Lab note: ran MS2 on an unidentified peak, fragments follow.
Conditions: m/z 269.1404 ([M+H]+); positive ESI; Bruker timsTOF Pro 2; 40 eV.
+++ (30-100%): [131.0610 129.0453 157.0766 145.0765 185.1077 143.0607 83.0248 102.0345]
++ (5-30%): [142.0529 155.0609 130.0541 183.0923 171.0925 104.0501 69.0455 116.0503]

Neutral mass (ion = [M+H]+): 269.1404 - 1.0073 = 268.1331 Da.
Even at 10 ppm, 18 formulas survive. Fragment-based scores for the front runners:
C12H17FN4O2 -1.6 ppm, 48%
C15H16N4O +2.7 ppm, 96%
C13H21N2O2P -3.5 ppm, 48%
C8H13FN10 +8.4 ppm, 89%
Flag: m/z 83.0248 has no C8H13FN10-derived formula; C15H16N4O gives C3H3N2O+.
Chosen: C15H16N4O. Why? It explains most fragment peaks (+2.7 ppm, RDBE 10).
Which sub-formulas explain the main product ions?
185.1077 C12H13N2+, loss of C3H4N2O
157.0766 C10H9N2+, loss of C5H8N2O
145.0765 C9H9N2+, loss of C6H8N2O
143.0607 C9H7N2+, loss of C6H10N2O
131.0610 C8H7N2+, loss of C7H10N2O
129.0453 C8H5N2+, loss of C7H12N2O
83.0248 C3H3N2O+, loss of C12H14N2
Substructures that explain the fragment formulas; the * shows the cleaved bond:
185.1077 *C1CCCN(c2ccc(C#N)cc2)C1
83.0248 *c1nc(C)no1
It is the C15H16N4O compound drawn as Cc1noc(C2CCCN(c3ccc(C#N)cc3)C2)n1.
